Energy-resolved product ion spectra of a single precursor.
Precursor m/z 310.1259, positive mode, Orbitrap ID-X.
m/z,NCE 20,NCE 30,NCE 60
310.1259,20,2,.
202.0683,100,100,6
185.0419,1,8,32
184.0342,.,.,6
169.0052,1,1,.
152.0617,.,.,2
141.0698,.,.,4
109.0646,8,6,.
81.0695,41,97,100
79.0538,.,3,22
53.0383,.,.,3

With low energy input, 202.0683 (C12H12NS+) is the prominent product ion; with high energy input, 81.0695 (C6H9+) is.
Adduct: [M+H-H2O]+
Fragments: 202.0683 C12H12NS+, 185.0419 C12H9S+, 81.0695 C6H9+, 79.0538 C6H7+
Formula: C19H21NO2S
Smiles: O=C(NCC(O)c1ccc(-c2cccs2)cc1)C1CC=CCC1
